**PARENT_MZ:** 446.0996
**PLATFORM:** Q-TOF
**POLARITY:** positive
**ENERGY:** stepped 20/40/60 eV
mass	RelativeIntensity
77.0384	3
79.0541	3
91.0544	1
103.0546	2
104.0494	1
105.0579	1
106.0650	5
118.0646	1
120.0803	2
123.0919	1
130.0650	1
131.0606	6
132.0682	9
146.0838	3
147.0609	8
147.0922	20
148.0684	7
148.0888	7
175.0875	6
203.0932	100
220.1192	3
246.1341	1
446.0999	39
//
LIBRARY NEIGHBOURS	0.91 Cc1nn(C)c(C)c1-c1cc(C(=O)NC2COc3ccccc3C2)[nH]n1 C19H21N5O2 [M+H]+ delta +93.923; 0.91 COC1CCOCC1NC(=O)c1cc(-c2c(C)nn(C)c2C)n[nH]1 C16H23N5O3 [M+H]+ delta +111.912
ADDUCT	[M+H]+
FORMULA	C20H21BrFN5O
DIAGNOSTIC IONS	77.0384 = phenyl
RDBE	12
SMILES	c1(C)nn(C)c(C)c1-c1cc(C(=O)NC2CC(c3ccc(F)c(Br)c3)C2)[nH]n1
NAME	1',3',5'-trimethyl-N-[(1r,3r)-3-(3-bromo-4-fluorophenyl)cyclobutyl]-1H,1'H-[3,4'-bipyrazole]-5-carboxamide
